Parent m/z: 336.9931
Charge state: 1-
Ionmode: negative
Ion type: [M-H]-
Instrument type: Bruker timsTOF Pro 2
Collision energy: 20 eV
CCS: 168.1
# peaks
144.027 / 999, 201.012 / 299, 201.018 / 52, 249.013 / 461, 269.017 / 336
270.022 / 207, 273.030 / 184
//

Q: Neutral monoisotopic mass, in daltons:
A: 338.0007
Q: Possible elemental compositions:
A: C11H9F3N2O3S2 (-0.9 ppm), C10H5F3N2O8 (+1.7 ppm), C8H10F4N2O4S2 (-4.2 ppm); 122 CHNOPSFCl formulas within 10 ppm
Q: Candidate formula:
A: C11H9F3N2O3S2
Q: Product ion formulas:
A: 273.030 C11H8F3N2OS-
Q: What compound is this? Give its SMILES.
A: O=S1(=O)CC(c2nc(-c3ccsc3)no2)C(C(F)(F)F)C1
Q: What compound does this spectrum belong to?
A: 3-[3-(thiophen-3-yl)-1,2,4-oxadiazol-5-yl]-4-(trifluoromethyl)-1lambda6-thiolane-1,1-dione
